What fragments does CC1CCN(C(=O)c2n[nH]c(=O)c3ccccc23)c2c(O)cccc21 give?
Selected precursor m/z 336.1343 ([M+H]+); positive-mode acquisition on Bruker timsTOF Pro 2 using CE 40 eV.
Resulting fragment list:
90.0345 160 C6H4N+
117.0452 174 C7H5N2+
131.0731 56 C9H9N+
136.0767 69 C8H10NO+
145.0403 999 C8H5N2O+
146.0978 54 C10H12N+
147.0551 58 C8H7N2O+
148.0769 90 C9H10NO+
163.0997 85 C10H13NO+
164.1075 250 C10H14NO+
173.0355 286 C9H5N2O2+
190.0870 101 C11H12NO2+
276.0771 50 C16H10N3O2+
290.0928 80 C17H12N3O2+
302.0933 21 C18H12N3O2+
303.0999 43 C18H13N3O2+
318.1252 328 C19H16N3O2+
CCS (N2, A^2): 171.8
